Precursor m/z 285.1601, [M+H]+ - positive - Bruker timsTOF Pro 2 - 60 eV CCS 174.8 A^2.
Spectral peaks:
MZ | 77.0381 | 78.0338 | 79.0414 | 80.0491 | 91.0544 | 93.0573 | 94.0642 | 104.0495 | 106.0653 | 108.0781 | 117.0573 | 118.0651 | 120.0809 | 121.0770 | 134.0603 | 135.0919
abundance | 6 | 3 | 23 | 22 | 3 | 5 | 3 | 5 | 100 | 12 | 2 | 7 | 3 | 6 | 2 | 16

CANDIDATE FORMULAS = C17H20N2O2 (+1.2 ppm), C14H21FN2O3 (-2.8 ppm), C9H24N4O4S (+3.5 ppm), C15H25O3P (-4.6 ppm), C16H25ClO2 (-5.2 ppm); 24 CHNOPSFCl formulas within 10 ppm
FORMULA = C17H20N2O2
FRAGMENTS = 135.0919 C8H11N2+, 121.0770 C7H9N2+, 118.0651 C8H8N+, 106.0653 C7H8N+, 93.0573 C6H7N+, 80.0491 C5H6N+, 79.0414 C5H5N+, 77.0381 C6H5+
SMILES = CCC(NC(=O)C(C)Oc1ccccc1)c1ccncc1
